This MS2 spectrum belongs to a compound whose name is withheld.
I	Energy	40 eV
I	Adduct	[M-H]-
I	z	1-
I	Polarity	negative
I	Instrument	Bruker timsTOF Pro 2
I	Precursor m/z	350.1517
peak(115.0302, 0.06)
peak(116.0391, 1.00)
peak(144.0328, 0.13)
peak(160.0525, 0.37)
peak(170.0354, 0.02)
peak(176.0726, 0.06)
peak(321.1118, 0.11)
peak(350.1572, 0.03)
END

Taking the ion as [M-H]-, the neutral mass is 350.1517 + 1.0073 = 351.1590 Da.
We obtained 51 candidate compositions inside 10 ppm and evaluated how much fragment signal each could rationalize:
C13H21N9OS 0.0 ppm, 100%
C17H22FN3O4 -1.3 ppm, 100%
C20H21N3O3 +2.0 ppm, 100%
Tied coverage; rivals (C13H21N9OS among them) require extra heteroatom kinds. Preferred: C20H21N3O3, +2.0 ppm, RDBE 12.
Subformula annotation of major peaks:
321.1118 C18H15N3O3-, loss of C2H5
176.0726 C10H10NO2-, loss of C10H10N2O
160.0525 C8H6N3O-, loss of C12H14O2
144.0328 C8H4N2O-, loss of C12H16NO2
116.0391 C7H4N2-, loss of C13H16NO3
Fragmentation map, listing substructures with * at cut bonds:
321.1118 *Oc1cc2c(cc1CNC(=O)c1ccc3[nH]cnc3c1)OC(C)C2
176.0726 *NCc1cc2c(cc1O*)CC(C)O2
160.0525 *NC(=O)c1ccc2[nH]cnc2c1
144.0328 *C(=O)c1ccc2[nH]cnc2c1
It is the C20H21N3O3 compound drawn as CCOc1cc2c(cc1CNC(=O)c1ccc3[nH]cnc3c1)OC(C)C2.
